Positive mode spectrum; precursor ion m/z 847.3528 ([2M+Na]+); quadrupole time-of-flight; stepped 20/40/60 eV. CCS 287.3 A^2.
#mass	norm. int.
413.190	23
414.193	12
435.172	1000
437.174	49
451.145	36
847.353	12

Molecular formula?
C23H28N2O3S
Total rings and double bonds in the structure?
11
